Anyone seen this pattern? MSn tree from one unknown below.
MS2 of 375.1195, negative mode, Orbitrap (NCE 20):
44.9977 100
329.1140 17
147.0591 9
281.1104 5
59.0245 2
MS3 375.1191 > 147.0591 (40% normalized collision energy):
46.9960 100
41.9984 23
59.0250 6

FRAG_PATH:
C16H21F2N2O4S- -(C11H10F2O3)-> C5H11N2OS-
adduct: [M+HCOO]-
formula: C15H20F2N2O2S
smiles: CSCC(C)NC(=O)NC1CCOC1c1ccc(F)c(F)c1
